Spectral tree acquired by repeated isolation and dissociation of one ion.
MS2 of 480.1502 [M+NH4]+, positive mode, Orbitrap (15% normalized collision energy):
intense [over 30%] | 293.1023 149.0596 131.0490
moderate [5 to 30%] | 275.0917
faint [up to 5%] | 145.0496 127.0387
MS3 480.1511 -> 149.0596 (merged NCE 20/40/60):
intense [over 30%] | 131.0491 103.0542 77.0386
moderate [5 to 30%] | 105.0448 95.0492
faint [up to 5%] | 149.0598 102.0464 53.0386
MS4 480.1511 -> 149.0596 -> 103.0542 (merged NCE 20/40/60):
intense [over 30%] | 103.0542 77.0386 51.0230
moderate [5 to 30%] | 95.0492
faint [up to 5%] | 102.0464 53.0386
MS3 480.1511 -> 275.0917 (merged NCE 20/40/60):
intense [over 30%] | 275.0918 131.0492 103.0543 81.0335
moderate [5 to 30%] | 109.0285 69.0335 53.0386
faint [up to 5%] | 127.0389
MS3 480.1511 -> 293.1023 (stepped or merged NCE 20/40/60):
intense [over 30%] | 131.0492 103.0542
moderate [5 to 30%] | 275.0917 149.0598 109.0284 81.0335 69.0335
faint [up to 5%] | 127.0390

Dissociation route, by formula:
C22H26NO11+ -(C13H17NO9)-> C9H9O2+ -(CH2O2)-> C8H7+
C22H26NO11+ -(C7H11NO6)-> C15H15O5+
C22H26NO11+ -(C7H9NO5)-> C15H17O6+
{"formula": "C22H22O11", "smiles": "O=C(C=Cc1ccccc1)OCC1OC(OC(=O)c2cc(O)c(O)c(O)c2)C(O)C(O)C1O", "name": "1-O-Galloyl-6-O-cinnamoylglucose"}
